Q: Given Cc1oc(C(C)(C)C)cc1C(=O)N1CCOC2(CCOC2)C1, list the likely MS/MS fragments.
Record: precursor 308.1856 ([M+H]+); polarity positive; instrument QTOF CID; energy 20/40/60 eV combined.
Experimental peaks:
mz|Relative intensity
83.050|14.9
95.086|2.0
109.029|5.2
123.081|3.2
126.092|11.2
165.092|100.0
252.124|3.4
308.187|49.3
CCS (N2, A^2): 178.9
